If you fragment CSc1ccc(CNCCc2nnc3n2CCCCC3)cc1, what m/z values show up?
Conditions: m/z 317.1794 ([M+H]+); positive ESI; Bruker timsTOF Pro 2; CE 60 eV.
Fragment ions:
[
122.0191  100 "C7H6S+"
137.0427  100 "C8H9S+"
121.0111  30 "C7H5S+"
78.0469  6 "C6H6+"
152.1179  4 "C8H14N3+"
110.0700  4 "C5H8N3+"
]
